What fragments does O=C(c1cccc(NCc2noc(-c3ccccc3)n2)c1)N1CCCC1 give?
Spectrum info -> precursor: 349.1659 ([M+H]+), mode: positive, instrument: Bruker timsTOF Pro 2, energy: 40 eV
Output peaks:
M/Z        I          assignment
--------------------------------
98.0604    4          C5H8NO+
104.0502   4          C7H6N+
105.0341   10         C7H5O+
106.0656   14         C7H8N+
132.0451   17         C8H6NO+
134.0608   24         C8H8NO+
161.0719   13         C9H9N2O+
203.1183   100        C12H15N2O+
250.0976   4          C15H12N3O+
278.0934   4          C16H12N3O2+
CCS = 186.1
